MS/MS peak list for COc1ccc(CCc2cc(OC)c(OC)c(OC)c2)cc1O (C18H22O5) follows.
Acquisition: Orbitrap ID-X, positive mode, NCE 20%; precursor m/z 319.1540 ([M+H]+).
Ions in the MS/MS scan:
151.0754[100] "C9H11O2+", 195.1018[52] "C11H15O3+", 137.0598[7] "C8H9O2+", 319.1544[6] "C18H23O5+", 181.0862[3] "C10H13O3+", 180.0784[3] "C10H12O3+"
